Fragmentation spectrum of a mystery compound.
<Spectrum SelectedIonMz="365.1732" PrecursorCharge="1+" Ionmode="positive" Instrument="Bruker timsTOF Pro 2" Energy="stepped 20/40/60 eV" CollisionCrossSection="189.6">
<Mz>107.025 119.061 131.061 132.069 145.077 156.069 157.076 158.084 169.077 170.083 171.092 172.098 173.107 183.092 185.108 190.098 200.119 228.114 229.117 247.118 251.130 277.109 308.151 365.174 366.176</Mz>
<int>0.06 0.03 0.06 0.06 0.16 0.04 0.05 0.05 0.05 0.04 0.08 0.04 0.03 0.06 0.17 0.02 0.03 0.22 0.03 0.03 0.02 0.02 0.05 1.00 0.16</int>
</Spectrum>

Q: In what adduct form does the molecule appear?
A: [M+H]+
Q: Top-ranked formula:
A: C19H20N6O2
Q: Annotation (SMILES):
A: Cn1c(N2CCCC(c3nc4ccccc4[nH]3)C2)c(C#N)c(=O)n(C)c1=O
